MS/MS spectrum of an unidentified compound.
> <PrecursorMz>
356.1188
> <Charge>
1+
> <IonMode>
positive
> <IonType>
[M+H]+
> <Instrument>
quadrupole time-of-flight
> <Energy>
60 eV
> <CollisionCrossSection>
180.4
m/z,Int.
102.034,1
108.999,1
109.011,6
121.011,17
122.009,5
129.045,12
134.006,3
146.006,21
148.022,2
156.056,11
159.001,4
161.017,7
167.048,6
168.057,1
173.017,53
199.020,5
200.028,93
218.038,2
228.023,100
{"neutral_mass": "355.1103", "formula": "C17H17N5O2S", "rdbe": "12", "name": "2-{1-[7-(thiophen-2-yl)pyrazolo[1,5-a]pyrimidine-3-carbonyl]pyrrolidin-3-yl}acetamide", "smiles": "NC(=O)CC1CCN(C(=O)c2cnn3c(-c4cccs4)ccnc23)C1"}
